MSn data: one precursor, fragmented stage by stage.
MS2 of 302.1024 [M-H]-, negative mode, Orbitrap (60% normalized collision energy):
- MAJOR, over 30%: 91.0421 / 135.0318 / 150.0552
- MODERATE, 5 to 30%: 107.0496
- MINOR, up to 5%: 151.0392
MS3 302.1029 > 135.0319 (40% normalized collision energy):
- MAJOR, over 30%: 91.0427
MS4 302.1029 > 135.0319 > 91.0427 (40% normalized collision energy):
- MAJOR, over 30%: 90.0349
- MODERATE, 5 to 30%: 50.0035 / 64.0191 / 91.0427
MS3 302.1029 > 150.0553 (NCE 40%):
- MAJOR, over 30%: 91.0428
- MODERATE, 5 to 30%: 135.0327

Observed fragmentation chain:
C16H16NO5- -(C9H11O3)-> C7H5NO2- -(CO2)-> C6H5N-
C16H16NO5- -(C8H8O3)-> C8H8NO2-
1. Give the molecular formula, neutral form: C16H17NO5
2. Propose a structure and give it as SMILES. COC(=O)c1ccc(NC(=O)C2CC=CCC2C(=O)O)cc1
3. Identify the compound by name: 6-{[4-(methoxycarbonyl)anilino]carbonyl}-3-cyclohexene-1-carboxylic acid
